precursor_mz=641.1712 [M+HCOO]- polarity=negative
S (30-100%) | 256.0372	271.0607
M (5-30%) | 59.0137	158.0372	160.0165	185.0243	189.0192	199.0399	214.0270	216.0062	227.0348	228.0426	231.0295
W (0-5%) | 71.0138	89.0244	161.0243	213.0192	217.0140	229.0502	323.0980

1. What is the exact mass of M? 596.1741
2. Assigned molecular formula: C27H32O15
3. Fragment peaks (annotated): 271.0607 C15H11O5-, 256.0372 C14H8O5-, 228.0426 C13H8O4-
4. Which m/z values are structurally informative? 59.0137 = acetate or sugar cross-ring ion
5. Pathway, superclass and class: Polyketides / Xanthones / Methyl xanthones
6. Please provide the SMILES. COc1cc(OC2OC(COC3OC(CO)C(O)C(O)C3O)C(O)C(O)C2O)c2c(c1)cc(O)c1c(=O)cc(C)oc12
7. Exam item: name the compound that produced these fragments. Isorubrofusarin-6-O-|A-gentiobioside
8. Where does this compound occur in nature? Senna tora, Senna obtusifolia
9. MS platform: Orbitrap ID-X, MSn scans merged into one pseudo-MS2
10. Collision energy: merged NCE 15/20/40/60
